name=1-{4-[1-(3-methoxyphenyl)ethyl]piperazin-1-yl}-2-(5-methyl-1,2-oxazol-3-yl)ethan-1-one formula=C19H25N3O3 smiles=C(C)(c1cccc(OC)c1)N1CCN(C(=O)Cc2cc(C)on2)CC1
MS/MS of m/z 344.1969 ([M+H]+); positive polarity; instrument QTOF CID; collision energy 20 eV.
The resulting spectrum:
87.092[10.5] (C4H11N2+)
135.081[38.7] (C9H11O+)
210.124[100.0] (C10H16N3O2+)
344.197[15.5] (C19H26N3O3+)
